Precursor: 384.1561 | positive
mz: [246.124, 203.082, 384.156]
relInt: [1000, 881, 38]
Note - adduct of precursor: [M+H]+
Which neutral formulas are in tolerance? C20H21N3O5 (+1.8 ppm), C23H20F3NO (-2.3 ppm), C18H26FN3OS2 (-3.4 ppm); 100 CHNOPSFCl formulas within 10 ppm
Deduce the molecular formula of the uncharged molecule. C20H21N3O5
Annotated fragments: 246.124 C13H16N3O2+; 203.082 C11H11N2O2+
What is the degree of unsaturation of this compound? 12
Proposed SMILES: CC1C(=O)Nc2cc(C(=O)NCCOc3ccc4c(c3)OCO4)ccc2N1C
Instrument: Bruker timsTOF Pro 2
Collision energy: 20 eV
Collision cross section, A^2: 199.9
